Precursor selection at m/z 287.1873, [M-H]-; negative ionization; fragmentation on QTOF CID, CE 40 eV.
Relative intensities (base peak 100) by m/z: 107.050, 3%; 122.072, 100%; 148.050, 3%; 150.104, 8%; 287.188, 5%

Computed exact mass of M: 288.1950
Which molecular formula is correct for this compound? C16H24N4O
Ion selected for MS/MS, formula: C16H23N4O-
Molecular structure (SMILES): CCn1nc(NC(=O)C2CC23CCNCC3)cc1C1CC1
